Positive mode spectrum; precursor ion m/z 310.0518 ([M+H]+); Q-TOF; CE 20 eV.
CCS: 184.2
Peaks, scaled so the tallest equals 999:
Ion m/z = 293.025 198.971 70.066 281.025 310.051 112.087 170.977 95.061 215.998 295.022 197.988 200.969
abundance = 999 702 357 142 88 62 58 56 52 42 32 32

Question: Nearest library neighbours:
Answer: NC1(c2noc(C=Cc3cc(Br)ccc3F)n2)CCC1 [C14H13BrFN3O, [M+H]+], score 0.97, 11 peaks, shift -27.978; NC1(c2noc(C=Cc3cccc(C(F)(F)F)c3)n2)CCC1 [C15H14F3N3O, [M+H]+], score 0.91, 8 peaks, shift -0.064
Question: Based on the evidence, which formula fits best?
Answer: C14H13Cl2N3O
Question: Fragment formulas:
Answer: 293.025 C14H11Cl2N2O+, 281.025 C13H11Cl2N2O+, 70.066 C4H8N+
Question: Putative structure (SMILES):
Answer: NC1(c2noc(C=Cc3cc(Cl)ccc3Cl)n2)CCC1
